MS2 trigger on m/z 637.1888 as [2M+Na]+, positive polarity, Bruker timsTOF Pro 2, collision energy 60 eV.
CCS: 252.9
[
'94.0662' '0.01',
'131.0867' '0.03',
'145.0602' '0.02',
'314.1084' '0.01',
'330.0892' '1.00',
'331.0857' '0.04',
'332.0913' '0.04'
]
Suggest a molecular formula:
C14H17N3O3S
Precursor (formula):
C28H34N6NaO6S2+
Putative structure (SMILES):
COCc1ccc(S(=O)(=O)Cc2nc(C3CC3)n[nH]2)cc1
